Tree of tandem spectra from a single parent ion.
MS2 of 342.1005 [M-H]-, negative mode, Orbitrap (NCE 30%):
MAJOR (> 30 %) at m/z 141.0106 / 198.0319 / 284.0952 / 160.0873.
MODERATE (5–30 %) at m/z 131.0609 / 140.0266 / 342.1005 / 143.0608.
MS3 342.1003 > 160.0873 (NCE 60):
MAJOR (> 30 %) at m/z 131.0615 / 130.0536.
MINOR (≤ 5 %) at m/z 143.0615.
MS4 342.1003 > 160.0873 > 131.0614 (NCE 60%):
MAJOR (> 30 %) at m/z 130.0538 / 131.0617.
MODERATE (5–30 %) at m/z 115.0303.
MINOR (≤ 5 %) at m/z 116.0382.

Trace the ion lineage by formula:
C18H17ClN3O2- -(C9H7ClO2)-> C9H10N3- -(CH3N)-> C8H7N2-
Question: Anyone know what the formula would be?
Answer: C18H18ClN3O2
Question: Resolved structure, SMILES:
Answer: Cc1cc(Cl)ccc1OCC(=O)NCCc1nc2ccccc2[nH]1
